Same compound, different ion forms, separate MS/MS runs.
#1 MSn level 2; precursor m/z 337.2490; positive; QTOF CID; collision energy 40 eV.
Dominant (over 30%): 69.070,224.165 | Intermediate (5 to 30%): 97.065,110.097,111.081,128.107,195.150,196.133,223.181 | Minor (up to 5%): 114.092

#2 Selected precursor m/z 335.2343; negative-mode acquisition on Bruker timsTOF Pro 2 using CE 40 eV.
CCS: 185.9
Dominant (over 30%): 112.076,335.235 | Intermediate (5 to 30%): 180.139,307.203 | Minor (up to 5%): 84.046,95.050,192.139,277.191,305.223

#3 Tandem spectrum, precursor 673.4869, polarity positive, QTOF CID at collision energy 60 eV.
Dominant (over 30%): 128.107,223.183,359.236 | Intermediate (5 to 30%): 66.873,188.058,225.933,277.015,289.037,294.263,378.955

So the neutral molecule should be 336.2417 from 337.2490 as [M+H]+, 336.2416 from 335.2343 as [M-H]-, 336.2398 from 673.4869 as [2M+H]+.
Formula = C19H32N2O3
Fragments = from the [M+H]+ precursor, 224.165 C13H22NO2+; 223.181 C13H23N2O+; 128.107 C7H14NO+; 97.065 C6H9O+; 69.070 C5H9+
Smiles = CC1(C(=O)NCC2(CNC(=O)C3(C)CCC3)CCOCC2)CCC1
